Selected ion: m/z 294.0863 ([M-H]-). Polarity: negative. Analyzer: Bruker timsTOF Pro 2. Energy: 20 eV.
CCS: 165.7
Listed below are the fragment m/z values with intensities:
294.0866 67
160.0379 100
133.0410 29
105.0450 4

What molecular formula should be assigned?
C14H12F3N3O
Annotate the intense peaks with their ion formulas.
160.0379 C7H5F3N-; 133.0410 C7H5N2O-; 105.0450 C6H5N2-
What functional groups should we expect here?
amide, pyridine, trifluoromethyl
Proposed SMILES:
Cc1nc(C(F)(F)F)ccc1C(=O)NCc1ccccn1
